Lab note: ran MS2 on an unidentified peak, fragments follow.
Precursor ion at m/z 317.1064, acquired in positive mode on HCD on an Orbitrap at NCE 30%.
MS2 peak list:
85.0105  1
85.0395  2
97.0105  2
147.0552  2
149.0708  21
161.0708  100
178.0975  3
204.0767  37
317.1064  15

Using [M+H]+, the arithmetic 317.1064 - 1.0073 gives 316.0991 Da for M.
5 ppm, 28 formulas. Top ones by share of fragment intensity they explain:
C15H16N4O2S -0.9 ppm, 100%
C7H18ClFN8OS -1.8 ppm, 100%
C12H14F2N4O4 +2.6 ppm, 98%
C8H19ClFN6O2P +3.7 ppm, 84%
C12H17FN4O3S -4.5 ppm, 100%
Fragment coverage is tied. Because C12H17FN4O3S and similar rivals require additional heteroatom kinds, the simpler C15H16N4O2S is chosen (-0.9 ppm; RDBE 10).
Observed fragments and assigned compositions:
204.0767 C10H10N3O2+, loss of C5H7NS
161.0708 C9H9N2O+, loss of C6H8N2OS
149.0708 C8H9N2O+, loss of C7H8N2OS
Likely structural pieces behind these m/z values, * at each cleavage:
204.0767 *C(=O)NCc1ccc(-c2ccnn2C)o1
161.0708 *Cc1ccc(-c2ccnn2C)o1
149.0708 *c1ccc(-c2ccnn2C)o1
Candidate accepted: Cn1nccc1-c1ccc(CNC(=O)NCc2cccs2)o1, C15H16N4O2S.
